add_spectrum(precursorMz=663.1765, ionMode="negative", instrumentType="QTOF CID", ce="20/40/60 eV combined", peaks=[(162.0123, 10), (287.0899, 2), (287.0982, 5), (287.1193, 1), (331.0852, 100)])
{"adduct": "[2M-H]-", "formula": "C17H17ClN2O3", "smiles": "CC1CC(C(=O)O)CN(C(=O)c2cc(Cl)cc3cccnc23)C1"}
